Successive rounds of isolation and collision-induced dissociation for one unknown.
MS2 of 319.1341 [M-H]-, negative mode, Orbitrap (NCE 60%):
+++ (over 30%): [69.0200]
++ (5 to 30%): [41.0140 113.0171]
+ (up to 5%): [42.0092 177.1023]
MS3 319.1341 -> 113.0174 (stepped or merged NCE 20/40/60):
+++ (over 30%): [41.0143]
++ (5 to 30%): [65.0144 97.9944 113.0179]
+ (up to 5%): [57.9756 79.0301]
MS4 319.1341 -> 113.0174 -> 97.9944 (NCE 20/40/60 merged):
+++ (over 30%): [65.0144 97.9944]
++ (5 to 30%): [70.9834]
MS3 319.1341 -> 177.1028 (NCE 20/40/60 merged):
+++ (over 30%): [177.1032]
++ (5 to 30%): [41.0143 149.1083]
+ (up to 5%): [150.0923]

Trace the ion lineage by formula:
C14H19N6OS- -(C10H14N4O)-> C4H5N2S- -(CH3)-> C3H2N2S-
- Molecular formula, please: C14H20N6OS
- What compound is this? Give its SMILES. Cc1cnc(NC(=O)CC2(Cn3cnnn3)CCCCC2)s1
